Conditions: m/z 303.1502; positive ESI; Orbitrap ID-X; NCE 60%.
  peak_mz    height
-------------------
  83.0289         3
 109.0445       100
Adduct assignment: [M+H]+
Neutral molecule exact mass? 302.1431
Anyone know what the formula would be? C17H19FN2O2
Annotate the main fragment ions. 109.0445 C7H6F+
Peaks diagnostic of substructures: 109.0445 = fluorobenzyl
Class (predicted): Carboxylic acids and derivatives / Amino acids, peptides, and analogues
Functional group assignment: amide, secondary amine, benzene ring, aryl fluoride
Annotation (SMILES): CC(NCc1ccc(OCc2cccc(F)c2)cc1)C(N)=O
Which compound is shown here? Safinamide
